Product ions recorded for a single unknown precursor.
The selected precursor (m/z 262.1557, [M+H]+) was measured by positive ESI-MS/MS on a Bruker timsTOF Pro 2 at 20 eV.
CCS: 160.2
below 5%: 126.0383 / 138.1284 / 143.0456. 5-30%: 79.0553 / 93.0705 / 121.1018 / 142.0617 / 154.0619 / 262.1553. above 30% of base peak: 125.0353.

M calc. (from [M+H]+): 262.1557 - 1.0073 = 261.1484 Da
With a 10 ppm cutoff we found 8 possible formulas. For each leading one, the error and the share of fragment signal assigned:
C11H20FN3O3 -1.7 ppm, 36%
C14H19N3O2 +2.7 ppm, 93%
C12H24NO3P -3.7 ppm, 26%
C9H20ClN7 +5.9 ppm, 22%
C7H16FN9O +8.6 ppm, 20%
Formula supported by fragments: C14H19N3O2, +2.7 ppm, RDBE 7.
Taking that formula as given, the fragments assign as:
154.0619 C6H8N3O2+, loss of C8H12
142.0617 C5H8N3O2+, loss of C9H12
138.1284 C9H16N+, loss of C5H4N2O2
125.0353 C5H5N2O2+, loss of C9H15N
121.1018 C9H13+, loss of C5H7N3O2
93.0705 C7H9+, loss of C7H11N3O2
79.0553 C6H7+, loss of C8H13N3O2
Bond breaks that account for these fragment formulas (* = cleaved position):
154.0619 *CN(*)C(=O)c1cc(OC)[nH]n1
142.0617 *N(*)C(=O)c1cc(OC)[nH]n1
138.1284 *N1CC2(CCC2)C1C1CC1
125.0353 *C(=O)c1cc(OC)[nH]n1
Pretty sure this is COc1cc(C(=O)N2CC3(CCC3)C2C2CC2)n[nH]1 - formula checks out as C14H19N3O2.
